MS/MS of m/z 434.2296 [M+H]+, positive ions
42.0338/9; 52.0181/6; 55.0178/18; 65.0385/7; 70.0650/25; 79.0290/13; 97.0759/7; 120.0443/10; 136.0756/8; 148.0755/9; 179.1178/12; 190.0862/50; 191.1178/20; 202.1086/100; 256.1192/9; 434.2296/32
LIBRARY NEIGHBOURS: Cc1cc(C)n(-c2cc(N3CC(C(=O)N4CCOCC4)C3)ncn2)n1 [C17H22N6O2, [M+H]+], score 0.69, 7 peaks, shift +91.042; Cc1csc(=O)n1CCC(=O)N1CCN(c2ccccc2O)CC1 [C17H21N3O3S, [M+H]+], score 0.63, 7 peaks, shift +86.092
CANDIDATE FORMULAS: C23H27N7O2 (-0.7 ppm), C15H31N9O4S (+0.8 ppm), C18H30F3N7S (-2.8 ppm), C14H36ClN7O4S (-3.4 ppm), C17H37F2N3O3S2 (-4.9 ppm); 60 CHNOPSFCl formulas within 5 ppm
FORMULA: C23H27N7O2
PRECURSOR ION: C23H28N7O2+
FRAGMENTS: 202.1086 C10H12N5+; 190.0862 C11H12NO2+; 70.0650 C4H8N+
RDBE: 14
SMILES: Cc1cc(C)n(-c2cc(N3CC(C(=O)N4CCN(c5ccc(O)cc5)CC4)C3)ncn2)n1
INSTRUMENT: Orbitrap ID-X, MSn scans merged into one pseudo-MS2
COLLISION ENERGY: stepped or merged NCE 20/40/45/60
